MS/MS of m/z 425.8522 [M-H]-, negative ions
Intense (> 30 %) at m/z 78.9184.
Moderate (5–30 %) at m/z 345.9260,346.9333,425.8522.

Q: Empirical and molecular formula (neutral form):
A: C15H8Br2ClNO2
Q: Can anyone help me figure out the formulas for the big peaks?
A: 346.9333 C15H7BrClNO2-, 345.9260 C15H6BrClNO2-, 78.9184 Br-
Q: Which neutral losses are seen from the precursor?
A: Br (a bromine radical) to 346.9333, BrH (hydrogen bromide) to 345.9260
Q: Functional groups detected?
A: lactam, phenol, benzene ring, aryl chloride, aryl bromide
Q: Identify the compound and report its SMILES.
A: O=C1Nc2ccc(Cl)cc2C1=Cc1cc(Br)c(O)c(Br)c1
Q: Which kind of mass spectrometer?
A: Orbitrap ID-X
Q: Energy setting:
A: NCE 45
